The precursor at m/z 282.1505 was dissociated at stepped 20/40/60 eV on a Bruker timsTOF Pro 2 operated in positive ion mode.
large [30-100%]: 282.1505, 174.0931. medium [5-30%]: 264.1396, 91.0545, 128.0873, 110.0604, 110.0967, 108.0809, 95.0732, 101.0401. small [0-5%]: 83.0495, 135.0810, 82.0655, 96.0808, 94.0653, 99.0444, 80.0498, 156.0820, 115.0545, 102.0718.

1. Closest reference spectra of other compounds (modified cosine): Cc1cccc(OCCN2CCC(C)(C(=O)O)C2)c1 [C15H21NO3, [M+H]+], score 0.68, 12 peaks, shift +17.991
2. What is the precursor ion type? [M+H]+
3. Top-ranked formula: C15H20FNO3
4. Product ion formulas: 264.1396 C15H19FNO2+; 174.0931 C8H13FNO2+; 128.0873 C7H11FN+; 110.0604 C6H8NO+; 91.0545 C7H7+
5. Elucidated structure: Cc1cccc(OCCN2CCC(CF)(C(=O)O)C2)c1
6. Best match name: 3-(fluoromethyl)-1-[2-(3-methylphenoxy)ethyl]pyrrolidine-3-carboxylic acid
